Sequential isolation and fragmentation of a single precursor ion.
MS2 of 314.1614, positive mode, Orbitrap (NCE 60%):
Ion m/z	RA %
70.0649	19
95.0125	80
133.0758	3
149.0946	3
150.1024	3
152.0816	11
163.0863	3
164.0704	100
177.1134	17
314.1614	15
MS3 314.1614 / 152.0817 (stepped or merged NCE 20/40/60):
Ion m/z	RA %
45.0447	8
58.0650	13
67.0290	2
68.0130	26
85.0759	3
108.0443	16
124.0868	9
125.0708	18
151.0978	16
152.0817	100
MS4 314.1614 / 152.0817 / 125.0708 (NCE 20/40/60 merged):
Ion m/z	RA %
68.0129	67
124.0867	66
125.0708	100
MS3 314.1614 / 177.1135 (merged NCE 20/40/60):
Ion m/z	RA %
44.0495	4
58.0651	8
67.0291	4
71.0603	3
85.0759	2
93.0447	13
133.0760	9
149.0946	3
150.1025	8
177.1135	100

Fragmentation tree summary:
C16H20N5O2+, minus C7H7NO2 gives C9H13N4+
1. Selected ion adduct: [M+H]+
2. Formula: C16H19N5O2
3. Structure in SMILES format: CC1CN=C2C=C(N3CCN(C(=O)c4ccco4)CC3)N=CN21
4. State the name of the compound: 1-(FURAN-2-CARBONYL)-4-{3-METHYL-2H,3H-IMIDAZO[1,2-C]PYRIMIDIN-7-YL}PIPERAZINE
